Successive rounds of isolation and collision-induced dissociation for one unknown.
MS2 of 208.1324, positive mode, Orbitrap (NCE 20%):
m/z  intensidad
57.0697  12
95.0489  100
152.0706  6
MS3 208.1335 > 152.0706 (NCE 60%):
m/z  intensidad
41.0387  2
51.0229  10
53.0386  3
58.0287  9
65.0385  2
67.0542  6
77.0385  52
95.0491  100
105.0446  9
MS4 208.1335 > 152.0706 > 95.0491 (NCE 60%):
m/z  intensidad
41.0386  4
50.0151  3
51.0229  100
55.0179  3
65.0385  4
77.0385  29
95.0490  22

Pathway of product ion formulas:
C12H18NO2+ -(C4H8)-> C8H10NO2+ -(C2H3NO)-> C6H7O+
1. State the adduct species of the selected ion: [M+H]+
2. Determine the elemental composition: C12H17NO2
3. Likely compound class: Phenyl methylcarbamates
4. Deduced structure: CCC(C)c1ccccc1OC(=O)NC
5. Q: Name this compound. Fenobucarb
